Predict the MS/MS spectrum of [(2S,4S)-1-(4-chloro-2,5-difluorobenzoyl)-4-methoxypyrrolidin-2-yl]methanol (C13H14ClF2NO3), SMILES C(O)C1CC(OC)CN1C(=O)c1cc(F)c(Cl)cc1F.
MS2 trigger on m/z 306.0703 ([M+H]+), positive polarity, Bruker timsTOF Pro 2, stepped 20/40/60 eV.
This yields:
MZ  INTENSITY
96.9843  57
112.0122  28
146.9813  310
160.9967  24
174.9769  999
256.0338  80
288.0605  431
306.0716  177
Ion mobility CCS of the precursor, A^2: 161.9
